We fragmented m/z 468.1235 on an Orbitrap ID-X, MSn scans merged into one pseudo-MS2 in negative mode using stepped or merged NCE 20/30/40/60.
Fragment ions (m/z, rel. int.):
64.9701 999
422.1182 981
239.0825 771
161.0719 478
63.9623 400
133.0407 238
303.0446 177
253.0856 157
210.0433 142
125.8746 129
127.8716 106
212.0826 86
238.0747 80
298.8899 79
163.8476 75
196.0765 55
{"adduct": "[M+HCOO]-", "neutral_mass": "423.1253", "precursor_ion": "C23H22N3O6S-", "fragments": "422.1182 C22H20N3O4S-, 303.0446 C14H11N2O4S-, 239.0825 C14H11N2O2-, 196.0765 C13H10NO-, 133.0407 C7H5N2O-, 64.9701 HO2S-, 63.9623 O2S-", "neutral_losses": "CH2O2 (formic acid from the adduct) to 422.1182", "formula": "C22H21N3O4S", "rdbe": "14", "groups": "lactam, sulfonamide, benzene ring, pyridine", "smiles": "CCN1C(=O)c2cc(S(=O)(=O)NCc3cccc(C)c3)ccc2Oc2cccnc21"}
